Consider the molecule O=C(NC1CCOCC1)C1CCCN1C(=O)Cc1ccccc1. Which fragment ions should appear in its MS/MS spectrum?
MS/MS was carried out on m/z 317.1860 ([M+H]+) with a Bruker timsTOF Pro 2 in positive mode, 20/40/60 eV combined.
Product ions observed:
Mass  height  Annotation
70.0651  100  C4H8N+
91.0546  48  C7H7+
188.1075  94  C12H14NO+
199.1448  10  C10H19N2O2+
216.1025  41  C13H14NO2+
317.1860  7  C18H25N2O3+
